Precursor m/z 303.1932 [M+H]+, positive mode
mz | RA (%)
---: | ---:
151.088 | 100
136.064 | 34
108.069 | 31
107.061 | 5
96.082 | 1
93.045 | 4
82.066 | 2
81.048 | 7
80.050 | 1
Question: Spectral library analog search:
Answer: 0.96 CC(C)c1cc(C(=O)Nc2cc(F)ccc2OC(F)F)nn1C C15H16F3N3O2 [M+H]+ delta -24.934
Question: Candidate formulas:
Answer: C15H22N6O (+1.4 ppm), C10H22F4N6 (+5.7 ppm), C14H26N2O5 (+5.8 ppm), C12H26N6OS (-9.8 ppm); 16 CHNOPSFCl formulas within 10 ppm
Question: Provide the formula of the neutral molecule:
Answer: C15H22N6O
Question: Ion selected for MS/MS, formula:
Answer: C15H23N6O+
Question: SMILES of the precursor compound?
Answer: c1(C(C)C)cc(C(=O)N2CCCCC2c2nc[nH]n2)nn1C
Question: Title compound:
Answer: 1-[1-methyl-5-(propan-2-yl)-1H-pyrazole-3-carbonyl]-2-(1H-1,2,4-triazol-3-yl)piperidine
Question: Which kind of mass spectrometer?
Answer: Bruker timsTOF Pro 2
Question: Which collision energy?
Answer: 60 eV
Question: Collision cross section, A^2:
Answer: 173.3
